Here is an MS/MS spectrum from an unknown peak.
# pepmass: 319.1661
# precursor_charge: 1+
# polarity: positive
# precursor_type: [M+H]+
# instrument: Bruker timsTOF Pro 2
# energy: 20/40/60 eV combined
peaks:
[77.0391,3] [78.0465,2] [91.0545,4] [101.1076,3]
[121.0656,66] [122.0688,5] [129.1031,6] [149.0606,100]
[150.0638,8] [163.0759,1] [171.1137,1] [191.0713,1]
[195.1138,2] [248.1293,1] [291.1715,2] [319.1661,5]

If [M+H]+ is correct, the neutral compound is 319.1661 - 1.0073 = 318.1588 Da.
Neutral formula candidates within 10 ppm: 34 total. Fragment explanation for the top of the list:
C17H22N2O4 +2.7 ppm, 93%
C11H23N6O3P +6.0 ppm, 92%
C10H19FN8O3 +7.6 ppm, 93%
Candidate C17H22N2O4 preferred (+2.7 ppm, RDBE 8); candidates such as C10H19FN8O3 achieve the same coverage only with more heteroatom kinds.
What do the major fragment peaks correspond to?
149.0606 C9H9O2+, loss of C8H14N2O2
129.1031 C6H13N2O+, loss of C11H10O3
121.0656 C8H9O+, loss of C9H14N2O3
91.0545 C7H7+, loss of C10H16N2O4; benzyl/tropylium
Cleaved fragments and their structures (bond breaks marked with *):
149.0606 *C1COc2cc(OC)ccc21
129.1031 *N1CCCNC(=O)C1C
121.0656 *c1ccc2c(c1)OCC2*
Conclusion: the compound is COc1ccc2c(c1)OCC2CC(=O)N1CCCNC(=O)C1C, formula C17H22N2O4.
